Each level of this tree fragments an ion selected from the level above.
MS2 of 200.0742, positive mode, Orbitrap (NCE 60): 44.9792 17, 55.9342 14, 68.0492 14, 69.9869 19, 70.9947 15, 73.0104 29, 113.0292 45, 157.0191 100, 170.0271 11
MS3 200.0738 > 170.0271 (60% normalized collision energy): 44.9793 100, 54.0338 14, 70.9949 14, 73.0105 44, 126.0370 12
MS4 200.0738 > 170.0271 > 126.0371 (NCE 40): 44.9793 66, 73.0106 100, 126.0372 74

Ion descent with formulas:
C9H14NO2S+ -(C2H6)-> C7H8NO2S+ -(CO2)-> C6H8NS+
What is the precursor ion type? [M+H]+. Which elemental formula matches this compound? C9H13NO2S. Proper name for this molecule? 4-methyl-2-(2-methylpropyl)-1,3-thiazole-5-carboxylic acid. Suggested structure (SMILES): Cc1nc(CC(C)C)sc1C(=O)O.
